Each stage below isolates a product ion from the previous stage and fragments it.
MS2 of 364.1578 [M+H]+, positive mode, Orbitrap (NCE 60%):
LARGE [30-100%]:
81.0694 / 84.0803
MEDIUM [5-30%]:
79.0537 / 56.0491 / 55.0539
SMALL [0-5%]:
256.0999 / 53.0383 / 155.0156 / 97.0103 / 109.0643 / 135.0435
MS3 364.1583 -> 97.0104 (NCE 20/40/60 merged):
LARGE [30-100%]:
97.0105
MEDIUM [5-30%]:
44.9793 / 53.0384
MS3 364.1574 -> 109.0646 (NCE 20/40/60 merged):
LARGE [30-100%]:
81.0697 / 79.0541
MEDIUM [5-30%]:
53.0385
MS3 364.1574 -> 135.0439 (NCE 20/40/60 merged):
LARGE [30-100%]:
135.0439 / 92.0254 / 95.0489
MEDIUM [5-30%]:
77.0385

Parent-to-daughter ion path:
C19H26NO4S+ -(C14H21NO4)-> C5H5S+
C19H26NO4S+ -(C12H17NO3S)-> C7H9O+
Formula: C19H25NO4S
Smiles: COc1ccc(S(=O)(=O)C2CCN(C(=O)C3CC=CCC3)CC2)cc1
